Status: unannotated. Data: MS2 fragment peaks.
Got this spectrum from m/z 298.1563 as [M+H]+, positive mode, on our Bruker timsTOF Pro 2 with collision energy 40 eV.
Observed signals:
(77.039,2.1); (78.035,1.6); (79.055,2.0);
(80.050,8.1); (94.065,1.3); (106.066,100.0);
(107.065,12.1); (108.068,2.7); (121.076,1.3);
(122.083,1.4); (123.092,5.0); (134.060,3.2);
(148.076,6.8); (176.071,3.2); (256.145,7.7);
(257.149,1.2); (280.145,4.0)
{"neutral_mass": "297.1477", "precursor_ion": "C17H20N3O2+", "diagnostic_ions": "77.039 = phenyl", "formula": "C17H19N3O2", "smiles": "CC(=O)Nc1ccc(CC(=O)NC(C)c2ccncc2)cc1"}
